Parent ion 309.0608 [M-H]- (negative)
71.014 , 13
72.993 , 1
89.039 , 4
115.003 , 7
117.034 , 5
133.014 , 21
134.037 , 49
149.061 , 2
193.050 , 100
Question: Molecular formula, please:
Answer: C14H14O8
Question: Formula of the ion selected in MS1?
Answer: C14H13O8-
Question: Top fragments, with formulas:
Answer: 193.050 C10H9O4-, 134.037 C8H6O2-, 133.014 C4H5O5-
Question: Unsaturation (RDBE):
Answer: 8
Question: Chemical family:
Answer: Cinnamic acids and derivatives / Hydroxycinnamic acids and derivatives
Question: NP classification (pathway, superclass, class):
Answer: Shikimates and Phenylpropanoids; Phenylpropanoids (C6-C3)
Question: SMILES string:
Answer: COc1cc(C=CC(=O)OC(CC(=O)O)C(=O)O)ccc1O
Question: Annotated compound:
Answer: feruloyl malate
Question: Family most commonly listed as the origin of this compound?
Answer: Fabaceae
Question: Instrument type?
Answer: Orbitrap ID-X
Question: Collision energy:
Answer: NCE 15/20/60 merged
